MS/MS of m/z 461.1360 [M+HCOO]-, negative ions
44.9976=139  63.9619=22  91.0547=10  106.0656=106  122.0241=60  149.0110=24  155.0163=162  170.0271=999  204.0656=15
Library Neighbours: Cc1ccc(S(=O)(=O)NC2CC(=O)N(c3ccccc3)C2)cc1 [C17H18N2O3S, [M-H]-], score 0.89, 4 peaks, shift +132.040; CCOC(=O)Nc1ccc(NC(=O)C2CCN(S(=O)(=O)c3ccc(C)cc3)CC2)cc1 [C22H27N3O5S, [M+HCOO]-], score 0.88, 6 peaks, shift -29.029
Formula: C21H24N2O5S
Smiles: C1CN(S(=O)(=O)c2ccc(C)cc2)CCC1C(=O)Nc1ccc2c(c1)OCCO2
Instrument: Orbitrap ID-X
Collision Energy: NCE 60
